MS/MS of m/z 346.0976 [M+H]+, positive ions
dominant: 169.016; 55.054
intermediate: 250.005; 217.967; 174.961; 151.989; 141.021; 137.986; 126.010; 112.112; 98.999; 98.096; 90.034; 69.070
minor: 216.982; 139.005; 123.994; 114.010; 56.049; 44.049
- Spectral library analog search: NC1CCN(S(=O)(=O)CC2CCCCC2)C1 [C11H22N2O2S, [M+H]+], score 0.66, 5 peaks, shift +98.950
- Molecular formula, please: C14H20ClN3O3S
- Ion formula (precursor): C14H21ClN3O3S+
- rdbe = 6
- Compound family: Benzene and substituted derivatives / Benzenesulfonamides
- Structural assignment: CC1CCCC(C)N1NC(=O)c1ccc(Cl)c(S(N)(=O)=O)c1
- Common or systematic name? clopamide
- MS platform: Orbitrap ID-X
- Which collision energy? NCE 60%
